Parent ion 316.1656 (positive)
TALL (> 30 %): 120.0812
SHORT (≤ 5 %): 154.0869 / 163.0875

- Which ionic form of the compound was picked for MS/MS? [M+H]+
- Possible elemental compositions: C17H21N3O3 (+0.1 ppm), C9H23ClFN7O2 (-0.8 ppm), C13H25F3NO2P (+2.6 ppm), C12H22ClN7O (+2.8 ppm), C12H21F4N3O2 (+4.2 ppm); 16 CHNOPSFCl formulas within 5 ppm
- Formula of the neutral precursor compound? C17H21N3O3
- Fragment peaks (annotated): 154.0869 C8H12NO2+; 120.0812 C8H10N+
- Annotation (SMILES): Cc1cnccc1CCNC(=O)N1CCOC(c2ccco2)C1
- Which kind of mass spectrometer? Orbitrap ID-X
- Energy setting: 30% (normalized)
